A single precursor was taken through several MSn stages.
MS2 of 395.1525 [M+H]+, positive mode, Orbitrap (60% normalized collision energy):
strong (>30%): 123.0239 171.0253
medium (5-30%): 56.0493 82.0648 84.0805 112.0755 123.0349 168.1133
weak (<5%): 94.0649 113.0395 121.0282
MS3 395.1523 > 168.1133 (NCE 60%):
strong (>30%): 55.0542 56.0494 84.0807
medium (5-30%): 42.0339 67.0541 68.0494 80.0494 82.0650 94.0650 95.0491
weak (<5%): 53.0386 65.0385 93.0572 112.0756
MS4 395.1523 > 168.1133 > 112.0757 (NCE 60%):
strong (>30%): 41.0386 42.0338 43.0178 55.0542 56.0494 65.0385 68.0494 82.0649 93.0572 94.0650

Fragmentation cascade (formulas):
C18H21F2N4O4+ -(C10H7F2NO3)-> C8H14N3O+ -(C2H4N2)-> C6H10NO+
formula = C18H20F2N4O4
smiles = Cc1noc(C2CCN(C(=O)CNC(=O)c3ccccc3OC(F)F)CC2)n1
name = 2-(difluoromethoxy)-N-{2-[4-(3-methyl-1,2,4-oxadiazol-5-yl)piperidin-1-yl]-2-oxoethyl}benzamide
